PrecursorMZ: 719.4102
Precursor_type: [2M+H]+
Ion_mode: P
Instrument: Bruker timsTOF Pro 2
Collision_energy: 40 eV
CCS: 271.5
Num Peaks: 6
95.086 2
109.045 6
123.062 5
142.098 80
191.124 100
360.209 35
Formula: C20H26FN3O2
Smiles: O=C1NCC2CN(C(=O)C3(Cc4cccc(F)c4)CCCCC3)CCN12
